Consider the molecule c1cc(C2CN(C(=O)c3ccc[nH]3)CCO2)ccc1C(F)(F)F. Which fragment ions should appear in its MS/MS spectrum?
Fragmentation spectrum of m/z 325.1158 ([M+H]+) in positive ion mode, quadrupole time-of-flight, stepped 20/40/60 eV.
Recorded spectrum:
strong (>30%): 232.095 [C11H13F3NO+] 94.030 325.117 [C16H16F3N2O2+]
medium (5-30%): 238.085 214.085 [C11H11F3N+] 188.069 [C9H9F3N+] 159.043 [C8H6F3+]
weak (<5%): 177.052 [C8H8F3O+]
